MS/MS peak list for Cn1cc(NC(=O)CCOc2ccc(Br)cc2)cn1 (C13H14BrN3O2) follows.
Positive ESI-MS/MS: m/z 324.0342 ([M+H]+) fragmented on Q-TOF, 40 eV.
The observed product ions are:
96.0557 = 999 = C4H6N3+ | 124.0508 = 713 = C5H6N3O+ | 98.0714 = 633 = C4H8N3+ | 184.9601 = 327 = C7H6BrO+ | 97.0632 = 290 | 152.0825 = 178 = C7H10N3O+ | 71.0605 = 130
CCS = 165.3
